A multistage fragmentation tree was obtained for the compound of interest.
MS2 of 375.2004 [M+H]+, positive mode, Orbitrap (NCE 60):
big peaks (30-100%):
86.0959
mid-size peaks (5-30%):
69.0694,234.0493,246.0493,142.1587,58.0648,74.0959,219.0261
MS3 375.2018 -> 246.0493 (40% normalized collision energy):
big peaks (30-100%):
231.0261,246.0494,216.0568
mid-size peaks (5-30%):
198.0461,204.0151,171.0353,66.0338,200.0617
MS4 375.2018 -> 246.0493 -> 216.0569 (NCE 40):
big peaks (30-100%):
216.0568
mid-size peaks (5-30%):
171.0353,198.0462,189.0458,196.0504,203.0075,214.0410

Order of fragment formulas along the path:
C20H28FN4S+ -(C8H19N)-> C12H9FN3S+
{"formula": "C20H27FN4S", "smiles": "CCN(CC)CCCC(C)Nc1c(C#N)c(SC)nc2ccc(F)cc12"}
